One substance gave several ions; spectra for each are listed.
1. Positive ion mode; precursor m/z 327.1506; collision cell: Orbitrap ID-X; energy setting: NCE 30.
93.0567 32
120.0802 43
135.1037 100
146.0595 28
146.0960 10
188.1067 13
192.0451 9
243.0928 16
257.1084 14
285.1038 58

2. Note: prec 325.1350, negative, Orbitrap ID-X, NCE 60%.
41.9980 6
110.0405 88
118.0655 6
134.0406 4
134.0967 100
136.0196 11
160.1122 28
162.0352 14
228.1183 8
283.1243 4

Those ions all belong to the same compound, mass 326.1433 from 327.1506 as [M+H]+, 326.1423 from 325.1350 as [M-H]-.
formula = C19H19FN2O2
fragments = from the [M+H]+ precursor, 243.0928 C14H12FN2O+; 146.0595 C9H8NO+; 135.1037 C9H13N+; 120.0802 C8H10N+; 93.0567 C6H7N+
smiles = c1cc(N2C(=O)CC(Nc3ccc(C(C)C)cc3)C2=O)ccc1F
